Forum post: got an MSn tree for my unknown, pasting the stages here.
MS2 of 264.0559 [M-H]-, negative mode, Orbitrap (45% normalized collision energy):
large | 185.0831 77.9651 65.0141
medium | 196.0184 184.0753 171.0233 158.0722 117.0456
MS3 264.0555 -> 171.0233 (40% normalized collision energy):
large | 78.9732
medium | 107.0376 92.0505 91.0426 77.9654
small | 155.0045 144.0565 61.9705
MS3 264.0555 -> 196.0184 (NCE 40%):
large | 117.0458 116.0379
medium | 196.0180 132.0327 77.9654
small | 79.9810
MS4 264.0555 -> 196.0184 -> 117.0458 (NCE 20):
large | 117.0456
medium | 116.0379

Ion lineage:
C10H10N5O2S- -(C4H3N3)-> C6H7N2O2S-
Formula: C10H11N5O2S
Class: Benzenesulfonamides
Smiles: O=S(N)(=O)c1ccc(Nc2cc(N)ncn2)cc1
Name: 4-[(6-AMINO-4-PYRIMIDINYL)AMINO]BENZENESULFONAMIDE
